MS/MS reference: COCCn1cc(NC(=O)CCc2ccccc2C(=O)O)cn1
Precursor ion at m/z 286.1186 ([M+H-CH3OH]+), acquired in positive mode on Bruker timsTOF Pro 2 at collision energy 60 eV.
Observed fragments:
m/z 77.0395 <0.183> (C6H5+), 79.0552 <0.491> (C6H7+), 81.0708 <0.354>, 93.0453 <0.307> (C5H5N2+), 109.0652 <0.088> (C7H9O+), 120.0561 <0.803> (C6H6N3+), 136.0396 <0.037>, 146.0357 <0.064> (C7H4N3O+), 148.0511 <1.000> (C7H6N3O+), 151.0502 <0.044> (C7H7N2O2+), 174.0306 <0.058>, 178.0616 <0.261> (C8H8N3O2+)
CCS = 171.0
